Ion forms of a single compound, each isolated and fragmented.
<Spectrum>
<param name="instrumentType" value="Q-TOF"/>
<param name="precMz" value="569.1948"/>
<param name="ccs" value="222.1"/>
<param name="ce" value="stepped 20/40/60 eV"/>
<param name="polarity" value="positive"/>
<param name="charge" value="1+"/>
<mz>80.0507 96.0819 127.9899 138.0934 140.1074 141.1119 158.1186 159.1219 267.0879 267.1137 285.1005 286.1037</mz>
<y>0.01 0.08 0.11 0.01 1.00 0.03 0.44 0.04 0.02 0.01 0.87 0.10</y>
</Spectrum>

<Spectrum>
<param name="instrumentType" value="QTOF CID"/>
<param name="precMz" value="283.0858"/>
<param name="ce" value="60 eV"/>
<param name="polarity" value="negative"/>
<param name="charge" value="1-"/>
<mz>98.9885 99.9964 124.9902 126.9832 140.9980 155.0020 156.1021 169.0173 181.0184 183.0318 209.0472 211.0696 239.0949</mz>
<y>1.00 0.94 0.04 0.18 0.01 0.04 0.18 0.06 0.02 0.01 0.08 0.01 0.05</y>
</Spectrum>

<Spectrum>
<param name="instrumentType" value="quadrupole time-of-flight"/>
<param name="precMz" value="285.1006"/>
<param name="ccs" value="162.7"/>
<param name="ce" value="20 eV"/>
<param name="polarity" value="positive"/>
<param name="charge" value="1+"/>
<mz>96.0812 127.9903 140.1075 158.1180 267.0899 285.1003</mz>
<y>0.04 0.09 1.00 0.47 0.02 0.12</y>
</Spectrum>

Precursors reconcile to 284.0938 from 569.1948 as [2M+H]+, 284.0931 from 283.0858 as [M-H]-, 284.0933 from 285.1006 as [M+H]+.
Proposed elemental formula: C13H17ClN2O3. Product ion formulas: from the [M+H]+ precursor, 158.1180 C8H16NO2+, 140.1075 C8H14NO+, 127.9903 C5H3ClNO+, 96.0812 C6H10N+. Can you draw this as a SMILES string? O=C(O)CCC1CCCN(C(=O)c2cc(Cl)c[nH]2)C1.
